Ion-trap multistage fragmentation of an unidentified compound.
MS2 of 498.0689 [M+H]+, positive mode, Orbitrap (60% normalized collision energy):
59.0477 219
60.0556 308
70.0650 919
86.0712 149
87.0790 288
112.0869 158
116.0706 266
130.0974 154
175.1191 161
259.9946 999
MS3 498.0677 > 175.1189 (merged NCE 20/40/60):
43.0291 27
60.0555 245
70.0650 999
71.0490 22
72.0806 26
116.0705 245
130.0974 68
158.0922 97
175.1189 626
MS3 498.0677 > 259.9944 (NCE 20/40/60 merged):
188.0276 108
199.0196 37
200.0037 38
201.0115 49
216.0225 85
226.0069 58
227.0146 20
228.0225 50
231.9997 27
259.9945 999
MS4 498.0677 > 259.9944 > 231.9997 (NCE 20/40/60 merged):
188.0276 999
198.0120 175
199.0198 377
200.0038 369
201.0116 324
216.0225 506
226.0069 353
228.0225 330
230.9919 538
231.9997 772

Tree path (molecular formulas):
C17H20N7O5S3+ -(C11H5N3O3S3)-> C6H15N4O2+
Formula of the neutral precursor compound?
C17H19N7O5S3
Propose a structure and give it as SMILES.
NC(N)=NCCCC(NC(=O)c1sccc1NS(=O)(=O)c1cccc2nsnc12)C(=O)O
